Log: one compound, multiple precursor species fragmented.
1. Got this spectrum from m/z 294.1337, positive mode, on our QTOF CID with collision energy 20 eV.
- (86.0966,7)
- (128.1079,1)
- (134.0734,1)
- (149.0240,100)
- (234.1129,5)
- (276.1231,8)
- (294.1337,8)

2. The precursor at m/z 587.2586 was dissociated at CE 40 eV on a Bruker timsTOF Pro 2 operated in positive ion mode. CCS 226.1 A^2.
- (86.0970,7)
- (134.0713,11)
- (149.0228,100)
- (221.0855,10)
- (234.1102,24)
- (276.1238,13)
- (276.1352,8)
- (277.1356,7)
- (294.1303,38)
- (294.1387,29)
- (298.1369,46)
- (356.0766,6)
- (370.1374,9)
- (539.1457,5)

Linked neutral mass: 293.1264 from 294.1337 as [M+H]+, 293.1257 from 587.2586 as [2M+H]+
Formula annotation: C15H19NO5
For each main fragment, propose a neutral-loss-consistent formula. from the [2M+H]+ precursor, 276.1238 C15H18NO4+; 234.1102 C13H16NO3+; 149.0228 C8H5O3+; 86.0970 C5H12N+
Molecular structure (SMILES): CC(C)CN(CCC(=O)O)C(=O)c1cccc2c1OCO2
